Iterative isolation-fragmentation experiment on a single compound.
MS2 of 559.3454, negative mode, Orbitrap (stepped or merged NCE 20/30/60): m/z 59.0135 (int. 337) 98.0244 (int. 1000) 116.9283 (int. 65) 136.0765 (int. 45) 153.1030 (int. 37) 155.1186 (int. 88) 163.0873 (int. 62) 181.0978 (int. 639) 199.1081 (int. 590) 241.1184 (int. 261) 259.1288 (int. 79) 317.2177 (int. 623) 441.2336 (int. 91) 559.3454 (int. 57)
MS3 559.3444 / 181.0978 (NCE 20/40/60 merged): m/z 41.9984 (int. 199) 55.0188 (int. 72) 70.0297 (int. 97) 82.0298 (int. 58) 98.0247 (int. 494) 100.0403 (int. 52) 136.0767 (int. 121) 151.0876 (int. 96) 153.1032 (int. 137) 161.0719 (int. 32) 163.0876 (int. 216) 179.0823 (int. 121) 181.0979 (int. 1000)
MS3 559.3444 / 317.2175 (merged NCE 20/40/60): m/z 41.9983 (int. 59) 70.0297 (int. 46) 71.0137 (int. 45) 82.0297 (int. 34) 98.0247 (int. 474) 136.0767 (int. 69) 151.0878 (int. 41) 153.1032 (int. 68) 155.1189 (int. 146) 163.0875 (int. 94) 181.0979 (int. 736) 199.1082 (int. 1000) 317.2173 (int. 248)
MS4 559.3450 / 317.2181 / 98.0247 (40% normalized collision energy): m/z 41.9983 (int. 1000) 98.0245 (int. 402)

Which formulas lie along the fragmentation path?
C25H47N6O8-, minus C16H34N4O6 gives C9H13N2O2-
C25H47N6O8-, minus C11H18N2O4 gives C14H29N4O4-, minus C10H25N3O2 gives C4H4NO2-
Which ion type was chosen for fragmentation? [M-H]-. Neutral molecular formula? C25H48N6O8. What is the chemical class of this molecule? Organic acids and derivatives > Carboxylic acids and derivatives > Carboxylic acid derivatives. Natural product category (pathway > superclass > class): Fatty acids; Fatty amides. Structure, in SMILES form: CC(=O)N(O)CCCCCNC(=O)CCC(=O)N(O)CCCCCNC(=O)CCC(=O)N(O)CCCCCN. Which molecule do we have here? deferoxamine. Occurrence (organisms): Streptomyces coelicolor, Streptomyces albidoflavus and 11 more.
